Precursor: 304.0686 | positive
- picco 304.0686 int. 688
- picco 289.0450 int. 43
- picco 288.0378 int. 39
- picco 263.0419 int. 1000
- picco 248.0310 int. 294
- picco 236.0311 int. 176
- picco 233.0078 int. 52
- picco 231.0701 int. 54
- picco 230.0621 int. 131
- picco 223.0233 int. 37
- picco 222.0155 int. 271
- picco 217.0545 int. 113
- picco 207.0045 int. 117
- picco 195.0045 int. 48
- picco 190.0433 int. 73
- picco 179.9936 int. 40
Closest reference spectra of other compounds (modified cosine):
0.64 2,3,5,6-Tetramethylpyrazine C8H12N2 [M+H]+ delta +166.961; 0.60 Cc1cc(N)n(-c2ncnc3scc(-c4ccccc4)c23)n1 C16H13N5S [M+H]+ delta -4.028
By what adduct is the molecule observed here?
[M+H]+
Formula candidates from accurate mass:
C13H13N5S2 (+0.3 ppm), C8H16F2N3O3PS (-1.6 ppm), C12H9N5O5 (+3.2 ppm), C10H17ClF2NO3P (+3.5 ppm), C8H17NO9S (-3.6 ppm); 27 CHNOPSFCl formulas within 5 ppm
Which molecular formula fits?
C13H13N5S2
Putative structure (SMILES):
c1sc(NC)nc1-c1cccc(-c2csc(NC)n2)n1
Which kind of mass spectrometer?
Orbitrap ID-X
Collision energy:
NCE 45
